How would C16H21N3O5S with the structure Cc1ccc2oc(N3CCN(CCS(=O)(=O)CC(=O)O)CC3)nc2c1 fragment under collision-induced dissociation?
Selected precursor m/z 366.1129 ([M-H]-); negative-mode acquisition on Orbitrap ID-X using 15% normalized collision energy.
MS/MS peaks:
strong (>30%): 322.1224 216.1134
medium (5-30%): 105.0011 78.9854
